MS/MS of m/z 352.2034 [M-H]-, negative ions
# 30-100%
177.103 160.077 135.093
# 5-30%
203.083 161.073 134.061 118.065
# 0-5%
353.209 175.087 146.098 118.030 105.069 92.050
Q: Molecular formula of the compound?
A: C21H27N3O2
Q: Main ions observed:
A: 203.083 C11H11N2O2-, 177.103 C10H13N2O-, 161.073 C9H9N2O-, 160.077 C10H10NO-, 135.093 C8H11N2-, 134.061 C8H8NO-, 118.065 C8H8N-, 92.050 C6H6N-
Q: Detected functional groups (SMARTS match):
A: amide, urea, benzene ring
Q: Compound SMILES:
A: CC(=O)Nc1cccc(C(C)NC(=O)NC(C)c2cc(C)ccc2C)c1
Q: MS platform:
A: Bruker timsTOF Pro 2
Q: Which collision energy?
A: 40 eV
Q: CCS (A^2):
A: 187.4
